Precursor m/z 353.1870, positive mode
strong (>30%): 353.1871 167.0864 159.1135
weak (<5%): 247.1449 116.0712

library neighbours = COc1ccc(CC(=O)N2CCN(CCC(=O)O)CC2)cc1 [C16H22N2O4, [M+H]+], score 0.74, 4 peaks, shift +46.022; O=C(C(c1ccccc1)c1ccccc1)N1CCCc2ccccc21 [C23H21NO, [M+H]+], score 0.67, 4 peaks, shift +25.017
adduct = [M+H]+
neutral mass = 352.1787
formula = C21H24N2O3
fragments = 167.0864 C13H11+; 159.1135 C7H15N2O2+
groups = amide; methoxy; benzene ring; piperazine
smiles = COCC(=O)N1CCN(C(=O)C(c2ccccc2)c2ccccc2)CC1
name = 1-[4-(2,2-diphenylacetyl)piperazin-1-yl]-2-methoxyethan-1-one
instrument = Bruker timsTOF Pro 2
collision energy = 20 eV
ccs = 186.0
